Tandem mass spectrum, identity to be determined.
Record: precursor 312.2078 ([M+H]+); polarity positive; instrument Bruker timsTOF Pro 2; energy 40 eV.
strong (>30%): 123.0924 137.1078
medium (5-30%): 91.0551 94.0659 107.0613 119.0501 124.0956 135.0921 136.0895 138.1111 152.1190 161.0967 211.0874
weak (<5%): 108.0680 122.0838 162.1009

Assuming [M+H]+, what neutral mass results? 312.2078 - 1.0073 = 311.2005 Da.
Accurate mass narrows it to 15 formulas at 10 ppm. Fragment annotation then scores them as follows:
C16H26FN3O2 -1.2 ppm, 89%
C19H25N3O +2.4 ppm, 93%
C12H22FN9 +7.4 ppm, 79%
C16H29N3OS -8.4 ppm, 89%
best_formula=C19H25N3O ppm_error=+2.4 rdbe=9
Major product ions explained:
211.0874 C13H11N2O+, loss of C6H15N
161.0967 C11H13O+, loss of C8H13N3
152.1190 C8H14N3+, loss of C11H12O
137.1078 C8H13N2+, loss of C11H13NO
135.0921 C8H11N2+, loss of C11H15NO
123.0924 C7H11N2+, loss of C12H15NO
119.0501 C8H7O+, loss of C11H19N3
Bond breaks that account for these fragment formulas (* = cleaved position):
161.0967 *C1CC(C)(C)Oc2ccccc21
152.1190 *NCc1cnccc1N(C)C
137.1078 *Cc1cnccc1N(C)C
135.0921 *Cc1cnccc1N(C)C
The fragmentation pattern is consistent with c1ccc2c(c1)C(NCc1cnccc1N(C)C)CC(C)(C)O2, formula C19H25N3O.
The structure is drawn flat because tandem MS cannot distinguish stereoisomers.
